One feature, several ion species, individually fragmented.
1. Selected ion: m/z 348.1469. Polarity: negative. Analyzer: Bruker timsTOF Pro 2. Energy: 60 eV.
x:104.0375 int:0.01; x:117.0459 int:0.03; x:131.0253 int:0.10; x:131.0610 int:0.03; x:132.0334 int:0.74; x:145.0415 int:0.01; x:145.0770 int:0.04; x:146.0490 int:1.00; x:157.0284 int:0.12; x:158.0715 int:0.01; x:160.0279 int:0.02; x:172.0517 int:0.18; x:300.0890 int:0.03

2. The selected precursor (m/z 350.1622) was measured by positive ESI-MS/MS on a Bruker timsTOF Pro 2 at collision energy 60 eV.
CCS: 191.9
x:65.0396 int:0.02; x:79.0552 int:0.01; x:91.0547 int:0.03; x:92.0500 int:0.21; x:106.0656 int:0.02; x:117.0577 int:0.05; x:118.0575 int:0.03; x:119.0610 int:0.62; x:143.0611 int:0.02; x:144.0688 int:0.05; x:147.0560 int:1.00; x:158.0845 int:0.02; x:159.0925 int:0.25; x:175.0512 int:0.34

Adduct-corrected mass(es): 349.1542 from 348.1469 as [M-H]-; 349.1549 from 350.1622 as [M+H]+.
FORMULA	C19H19N5O2
FRAGMENTS	from the [M+H]+ precursor, 175.0512 C9H7N2O2+; 159.0925 C10H11N2+; 147.0560 C8H7N2O+; 144.0688 C9H8N2+; 119.0610 C7H7N2+
SMILES	Cc1cccc2nc(CNC(=O)c3ccc4c(c3)[nH]c(=O)n4C)n(C)c12
